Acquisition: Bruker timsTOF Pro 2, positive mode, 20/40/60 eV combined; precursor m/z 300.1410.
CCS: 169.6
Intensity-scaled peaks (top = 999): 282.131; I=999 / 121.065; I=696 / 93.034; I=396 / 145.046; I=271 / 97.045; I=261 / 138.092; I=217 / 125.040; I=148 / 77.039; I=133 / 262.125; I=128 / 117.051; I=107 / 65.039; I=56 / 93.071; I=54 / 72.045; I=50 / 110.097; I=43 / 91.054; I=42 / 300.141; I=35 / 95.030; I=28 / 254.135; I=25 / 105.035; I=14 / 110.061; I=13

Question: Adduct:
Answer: [M+H]+
Question: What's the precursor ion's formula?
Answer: C15H20F2NO3+
Question: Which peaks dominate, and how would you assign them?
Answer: 282.131 C15H18F2NO2+; 145.046 C7H7F2O+; 121.065 C8H9O+; 97.045 C6H6F+; 93.034 C6H5O+
Question: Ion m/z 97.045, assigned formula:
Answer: C6H6F+
Question: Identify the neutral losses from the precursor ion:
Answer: H2O (water) to 282.131
Question: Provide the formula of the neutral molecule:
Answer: C15H19F2NO3
Question: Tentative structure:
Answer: O=C(O)C1C2CCC(C2)C1NC(=O)C1C2CCC(F)(F)C21
